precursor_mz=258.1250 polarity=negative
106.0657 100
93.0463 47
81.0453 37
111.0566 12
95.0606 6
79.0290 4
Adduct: [M-H]-
Neutral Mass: 259.1321
Formula: C14H17N3O2
Groups: amide; alcohol; benzene ring; pyrazole
Smiles: Cc1cccc(NC(=O)Cn2cc(CCO)cn2)c1
Instrument: Bruker timsTOF Pro 2
Collision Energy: 60 eV
Ccs: 167.8
